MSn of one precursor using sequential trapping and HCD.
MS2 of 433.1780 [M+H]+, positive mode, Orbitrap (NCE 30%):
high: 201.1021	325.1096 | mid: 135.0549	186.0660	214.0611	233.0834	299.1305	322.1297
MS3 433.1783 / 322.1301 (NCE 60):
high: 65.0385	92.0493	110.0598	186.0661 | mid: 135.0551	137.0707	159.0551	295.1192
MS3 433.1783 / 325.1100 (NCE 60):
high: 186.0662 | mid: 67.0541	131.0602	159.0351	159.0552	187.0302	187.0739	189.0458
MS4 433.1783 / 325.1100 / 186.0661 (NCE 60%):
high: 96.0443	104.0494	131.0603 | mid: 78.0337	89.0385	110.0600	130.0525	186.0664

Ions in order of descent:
C23H22FN6O2+, minus C6H6FN gives C17H16N5O2+
C23H22FN6O2+, minus C6H8N2 gives C17H14FN4O2+, minus C7H6FNO gives C10H8N3O+
What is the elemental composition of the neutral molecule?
C23H21FN6O2
Deduced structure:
Cc1cccc(NC(=O)C2CCCN(c3ncnc4onc(-c5ccc(F)cc5)c34)C2)n1
